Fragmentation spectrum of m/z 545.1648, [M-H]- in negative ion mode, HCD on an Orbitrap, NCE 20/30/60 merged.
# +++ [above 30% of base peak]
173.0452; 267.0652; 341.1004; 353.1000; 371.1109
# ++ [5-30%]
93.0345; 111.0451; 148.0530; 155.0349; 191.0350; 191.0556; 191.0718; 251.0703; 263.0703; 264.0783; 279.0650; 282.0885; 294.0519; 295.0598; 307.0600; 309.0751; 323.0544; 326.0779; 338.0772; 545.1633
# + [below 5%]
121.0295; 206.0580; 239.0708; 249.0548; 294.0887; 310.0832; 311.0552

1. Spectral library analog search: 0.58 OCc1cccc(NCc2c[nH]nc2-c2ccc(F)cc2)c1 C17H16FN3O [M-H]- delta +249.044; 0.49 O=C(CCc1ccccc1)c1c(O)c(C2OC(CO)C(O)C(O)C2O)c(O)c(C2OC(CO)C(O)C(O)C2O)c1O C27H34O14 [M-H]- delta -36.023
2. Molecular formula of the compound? C27H30O12
3. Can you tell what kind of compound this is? Phenylpropanoids and polyketides > 2-arylbenzofuran flavonoids
4. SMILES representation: COc1cc(C2Oc3c(OC)cc(C=CC(=O)OC4CC(O)(C(=O)O)CC(O)C4O)cc3C2CO)ccc1O
